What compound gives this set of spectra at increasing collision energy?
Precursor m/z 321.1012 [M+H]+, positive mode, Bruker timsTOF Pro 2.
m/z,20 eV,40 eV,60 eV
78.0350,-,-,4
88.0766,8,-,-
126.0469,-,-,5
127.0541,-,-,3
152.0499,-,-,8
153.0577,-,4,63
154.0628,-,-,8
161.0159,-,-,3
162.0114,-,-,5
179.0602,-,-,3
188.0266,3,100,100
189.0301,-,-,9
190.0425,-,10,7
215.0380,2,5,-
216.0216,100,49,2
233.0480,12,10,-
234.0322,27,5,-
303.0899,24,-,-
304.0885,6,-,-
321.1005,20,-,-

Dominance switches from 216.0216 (C12H7ClNO+) to 188.0266 (C11H7ClN+) across the collision energy range.
Assign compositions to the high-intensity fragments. 303.0899 C16H16ClN2O2+, 233.0480 C12H10ClN2O+, 216.0216 C12H7ClNO+, 190.0425 C11H9ClN+, 188.0266 C11H7ClN+, 153.0577 C11H7N+. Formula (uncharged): C16H17ClN2O3. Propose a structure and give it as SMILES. CC(CO)(CO)NC(=O)c1cc(-c2ccccn2)ccc1Cl. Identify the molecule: 2-chloro-N-(1,3-dihydroxy-2-methylpropan-2-yl)-5-(pyridin-2-yl)benzamide.
